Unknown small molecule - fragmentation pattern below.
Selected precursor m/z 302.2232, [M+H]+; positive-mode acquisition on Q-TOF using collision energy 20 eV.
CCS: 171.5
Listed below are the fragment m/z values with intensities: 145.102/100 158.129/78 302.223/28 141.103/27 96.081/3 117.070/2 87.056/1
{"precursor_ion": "C18H28N3O+", "fragments": "158.129 C7H16N3O+; 145.102 C11H13+; 141.103 C7H13N2O+", "formula": "C18H27N3O", "rdbe": "7", "smiles": "NC(=O)CN1CCC(NC2CCCCc3ccccc32)CC1", "name": "2-[4-({6,7,8,9-tetrahydro-5H-benzo[7]annulen-5-yl}amino)piperidin-1-yl]acetamide"}
